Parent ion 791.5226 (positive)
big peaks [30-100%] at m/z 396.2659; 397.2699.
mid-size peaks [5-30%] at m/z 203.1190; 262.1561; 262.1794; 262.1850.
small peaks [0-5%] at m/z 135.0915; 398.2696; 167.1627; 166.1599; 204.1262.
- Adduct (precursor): [2M+H]+
- Anyone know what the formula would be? C24H33N3O2
- Product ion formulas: 396.2659 C24H34N3O2+; 262.1794 C16H24NO2+; 262.1561 C14H20N3O2+; 203.1190 C12H15N2O+; 135.0915 C8H11N2+
- Structure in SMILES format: CCN1C(=O)CCC(C(=O)N(C)C2C3CC4CC(C3)CC2C4)C1c1ccncc1
- Name: (2S,3S)-N-(adamantan-2-yl)-1-ethyl-N-methyl-6-oxo-2-(pyridin-4-yl)piperidine-3-carboxamide
- Which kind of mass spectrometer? Bruker timsTOF Pro 2
- CE: 60 eV
- CCS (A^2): 291.7
